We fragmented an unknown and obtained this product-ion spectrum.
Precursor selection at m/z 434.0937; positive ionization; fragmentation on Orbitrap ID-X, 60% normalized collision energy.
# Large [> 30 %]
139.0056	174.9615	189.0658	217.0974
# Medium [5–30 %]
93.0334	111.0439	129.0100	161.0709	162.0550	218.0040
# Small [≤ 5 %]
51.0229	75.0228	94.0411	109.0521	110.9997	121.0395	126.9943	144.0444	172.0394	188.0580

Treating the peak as [M+H]+ leaves a neutral of 434.0937 - 1.0073 = 433.0864 Da.
142 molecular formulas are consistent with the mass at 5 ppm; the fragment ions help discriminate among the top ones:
C20H20ClN3O4S +0.3 ppm, 100%
C19H20N3O5PS +0.7 ppm, 100%
C15H17F2N5O6S -0.8 ppm, 100%
C12H20N9O3PS2 -0.9 ppm, 100%
On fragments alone C20H20ClN3O4S and C19H20N3O5PS are a draw. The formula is C20H20ClN3O4S (+0.3 ppm, RDBE 12).
How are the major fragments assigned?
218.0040 C8H9ClNO2S+, loss of C12H12N2O2
217.0974 C12H13N2O2+, loss of C8H8ClNO2S
189.0658 C10H9N2O2+, loss of C10H12ClNO2S
174.9615 C6H4ClO2S+, loss of C14H17N3O2
161.0709 C9H9N2O+, loss of C11H12ClNO3S
121.0395 C6H5N2O+, loss of C14H16ClNO3S
93.0334 C6H5O+, loss of C14H16ClN3O3S
Parts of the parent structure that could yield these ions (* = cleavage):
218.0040 *CCNS(=O)(=O)c1ccccc1Cl
217.0974 *Oc1ccc(-c2ccc(OCC)cc2)nn1
189.0658 *Oc1ccc(-c2ccc(O*)nn2)cc1
174.9615 *S(=O)(=O)c1ccccc1Cl
Pretty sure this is c1cc(OCCNS(=O)(=O)c2ccccc2Cl)nnc1-c1ccc(OCC)cc1 - formula checks out as C20H20ClN3O4S.
